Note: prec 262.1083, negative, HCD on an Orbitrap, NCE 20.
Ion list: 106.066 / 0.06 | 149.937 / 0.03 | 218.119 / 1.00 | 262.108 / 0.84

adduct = [M-H]-
neutral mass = 263.1158
formula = C14H17NO4
fragments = 218.119 C13H16NO2-; 106.066 C7H8N-
smiles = C(=O)(O)c1ccc(NC(=O)C2CCOCC2)cc1C
